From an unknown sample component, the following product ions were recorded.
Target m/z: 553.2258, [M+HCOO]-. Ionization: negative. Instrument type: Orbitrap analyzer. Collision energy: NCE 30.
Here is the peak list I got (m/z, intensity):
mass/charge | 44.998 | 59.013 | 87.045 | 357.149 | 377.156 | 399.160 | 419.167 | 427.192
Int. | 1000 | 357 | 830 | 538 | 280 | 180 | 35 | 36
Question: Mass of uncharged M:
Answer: 508.2273
Question: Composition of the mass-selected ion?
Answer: C28H35F2O9-
Question: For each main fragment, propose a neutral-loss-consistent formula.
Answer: 87.045 C4H7O2-, 59.013 C2H3O2-, 44.998 CHO2-
Question: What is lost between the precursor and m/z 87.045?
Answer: C24H28F2O7
Question: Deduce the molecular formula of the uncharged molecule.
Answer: C27H34F2O7
Question: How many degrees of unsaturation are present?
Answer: 10
Question: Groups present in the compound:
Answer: ester; ketone; alcohol; steroid-type tetracycle
Question: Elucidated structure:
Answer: C1CC2C3CC(F)C4=CC(=O)C=CC4(C)C3(F)C(O)CC2(C)C1(OC(=O)CCC)C(=O)COC(C)=O
Question: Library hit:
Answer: difluprednate
